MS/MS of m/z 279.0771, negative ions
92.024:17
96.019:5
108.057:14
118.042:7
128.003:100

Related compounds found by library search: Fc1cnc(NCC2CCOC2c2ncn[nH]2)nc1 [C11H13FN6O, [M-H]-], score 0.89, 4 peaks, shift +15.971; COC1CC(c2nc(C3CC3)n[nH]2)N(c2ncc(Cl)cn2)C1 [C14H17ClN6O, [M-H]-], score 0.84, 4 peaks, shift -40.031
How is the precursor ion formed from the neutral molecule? [M-H]-
What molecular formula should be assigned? C11H13ClN6O
Interpreted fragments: 128.003 C4H3ClN3-; 118.042 C6H4N3-; 108.057 C5H6N3-; 96.019 C3H2N3O-; 92.024 C4H2N3-
Determine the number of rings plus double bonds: 8
What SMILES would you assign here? Clc1cnc(NCC2CCOC2c2ncn[nH]2)nc1
Instrument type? Bruker timsTOF Pro 2
Collision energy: 40 eV
Collision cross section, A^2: 173.6
